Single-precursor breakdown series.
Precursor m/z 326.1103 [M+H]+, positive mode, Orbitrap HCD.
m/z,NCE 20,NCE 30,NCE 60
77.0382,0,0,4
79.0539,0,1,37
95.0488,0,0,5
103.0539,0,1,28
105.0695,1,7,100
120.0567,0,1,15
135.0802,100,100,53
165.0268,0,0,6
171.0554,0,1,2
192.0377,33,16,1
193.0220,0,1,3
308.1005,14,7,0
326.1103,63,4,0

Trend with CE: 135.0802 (C9H11O+) dominant early, 105.0695 (C8H9+) dominant late.
{"formula": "C15H14F3N3O2", "smiles": "COc1cccc(CCNC(=O)c2nccc(C(F)(F)F)n2)c1", "name": "N-[2-(3-methoxyphenyl)ethyl]-4-(trifluoromethyl)pyrimidine-2-carboxamide"}
